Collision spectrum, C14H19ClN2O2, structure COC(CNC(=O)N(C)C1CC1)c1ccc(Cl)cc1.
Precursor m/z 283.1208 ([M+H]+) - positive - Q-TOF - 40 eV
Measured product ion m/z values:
m/z: 72.0809; y: 999 / m/z: 98.0598; y: 489 / m/z: 102.0413; y: 40 / m/z: 125.0154; y: 45 /
m/z: 133.0871; y: 50 / m/z: 140.0158; y: 30 / m/z: 152.0270; y: 44 / m/z: 162.0087; y: 206 /
m/z: 164.0117; y: 56 / m/z: 180.0209; y: 34
